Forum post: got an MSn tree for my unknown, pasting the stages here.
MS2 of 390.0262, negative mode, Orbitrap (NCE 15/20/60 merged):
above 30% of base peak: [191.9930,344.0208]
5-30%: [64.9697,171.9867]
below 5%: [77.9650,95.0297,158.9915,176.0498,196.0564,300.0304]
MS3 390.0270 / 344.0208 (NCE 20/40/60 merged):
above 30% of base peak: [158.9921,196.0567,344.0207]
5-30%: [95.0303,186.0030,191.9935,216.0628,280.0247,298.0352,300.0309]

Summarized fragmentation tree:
C15H11F3NO6S-, minus CH2O2 gives C14H9F3NO4S-
The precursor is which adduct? [M+HCOO]-. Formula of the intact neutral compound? C14H10F3NO4S. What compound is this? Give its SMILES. O=C(O)c1ccc(F)c(CNS(=O)(=O)c2ccc(F)cc2F)c1.
